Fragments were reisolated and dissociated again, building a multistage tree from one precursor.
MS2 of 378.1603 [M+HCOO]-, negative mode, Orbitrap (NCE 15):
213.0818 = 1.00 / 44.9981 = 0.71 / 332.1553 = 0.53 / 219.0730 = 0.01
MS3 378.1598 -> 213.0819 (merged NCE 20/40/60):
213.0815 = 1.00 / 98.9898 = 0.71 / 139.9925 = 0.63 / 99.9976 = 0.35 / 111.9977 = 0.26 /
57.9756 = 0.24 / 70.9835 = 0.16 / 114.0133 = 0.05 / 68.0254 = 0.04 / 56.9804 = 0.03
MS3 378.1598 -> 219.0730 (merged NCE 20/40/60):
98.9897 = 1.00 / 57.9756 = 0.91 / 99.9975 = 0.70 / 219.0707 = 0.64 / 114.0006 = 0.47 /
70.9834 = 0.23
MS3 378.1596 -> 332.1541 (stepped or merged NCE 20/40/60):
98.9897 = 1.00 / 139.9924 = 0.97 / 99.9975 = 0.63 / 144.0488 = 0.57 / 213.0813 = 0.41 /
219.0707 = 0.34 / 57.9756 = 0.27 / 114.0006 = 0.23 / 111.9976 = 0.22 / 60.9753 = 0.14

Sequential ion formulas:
C17H24N5O3S- -(C9H11NO2)-> C8H13N4OS-
C17H24N5O3S- -(CH2O2)-> C16H22N5OS-
Formula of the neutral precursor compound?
C16H23N5OS
Report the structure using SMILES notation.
C(Sc1nncn1NCc1ccc(C)cc1)C(=O)NC(C)(C)C
